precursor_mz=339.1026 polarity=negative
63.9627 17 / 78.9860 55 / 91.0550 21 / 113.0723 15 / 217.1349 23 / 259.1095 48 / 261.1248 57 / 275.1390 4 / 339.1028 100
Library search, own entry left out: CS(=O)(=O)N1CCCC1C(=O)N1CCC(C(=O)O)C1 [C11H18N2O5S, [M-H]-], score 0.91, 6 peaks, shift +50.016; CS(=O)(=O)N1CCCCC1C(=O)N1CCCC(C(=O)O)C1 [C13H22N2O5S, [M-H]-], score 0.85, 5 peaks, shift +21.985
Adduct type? [M-H]-
Elemental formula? C15H20N2O5S
Which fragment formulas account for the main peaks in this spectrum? 261.1248 C14H17N2O3-, 259.1095 C14H15N2O3-, 78.9860 CH3O2S-
Which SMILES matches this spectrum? CS(=O)(=O)N1CCCC1C(=O)NCCc1cccc(C(=O)O)c1
MS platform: Bruker timsTOF Pro 2
Collision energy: stepped 20/40/60 eV
CCS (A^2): 173.7
